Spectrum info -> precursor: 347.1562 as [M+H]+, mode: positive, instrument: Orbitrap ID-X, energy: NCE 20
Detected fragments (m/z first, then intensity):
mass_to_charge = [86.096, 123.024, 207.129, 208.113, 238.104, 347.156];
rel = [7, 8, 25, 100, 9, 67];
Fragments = 208.113 C12H15FNO+; 207.129 C12H16FN2+; 123.024 C7H4FO+; 86.096 C5H12N+
Formula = C19H20F2N2O2
Rdbe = 10
Smiles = c1ccc(C(=O)NCC(C)(C)CNC(=O)c2ccccc2F)c(F)c1
